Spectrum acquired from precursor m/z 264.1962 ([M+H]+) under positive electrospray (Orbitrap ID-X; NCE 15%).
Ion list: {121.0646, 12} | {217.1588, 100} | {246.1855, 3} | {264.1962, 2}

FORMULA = C16H25NO2
CLASS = Benzenoids / Phenol ethers
NAME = Emixustat
SMILES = NCCC(O)c1cccc(OCC2CCCCC2)c1
